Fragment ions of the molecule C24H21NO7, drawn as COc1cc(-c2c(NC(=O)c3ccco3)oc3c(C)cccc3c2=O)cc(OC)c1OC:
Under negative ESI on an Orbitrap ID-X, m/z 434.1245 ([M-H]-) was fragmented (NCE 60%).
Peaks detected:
404.0768 210 C22H14NO7-
376.0820 81 C21H14NO6-
305.0683 203
294.0399 139
285.0634 56
278.0447 43
270.0396 435
267.0650 103
266.0447 999 C15H8NO4-
242.0449 355
238.0517 42
221.0469 39
190.0497 39
111.0081 758
67.0183 274 C4H3O-
41.9980 42 CNO-
